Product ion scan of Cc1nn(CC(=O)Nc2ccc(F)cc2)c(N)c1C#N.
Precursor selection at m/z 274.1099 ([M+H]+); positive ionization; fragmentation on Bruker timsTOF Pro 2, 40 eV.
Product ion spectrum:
m/z 135.067/100 = C6H7N4+|108.056/43|106.041/37|124.056/22 = C7H7FN+|67.029/20|93.045/8 = C5H5N2+|118.041/8|147.067/6 = C7H7N4+|112.056/4 = C6H7FN+|109.046/4 = C7H6F+|81.045/4 = C4H5N2+|79.029/3 = C4H3N2+.
CCS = 166.1
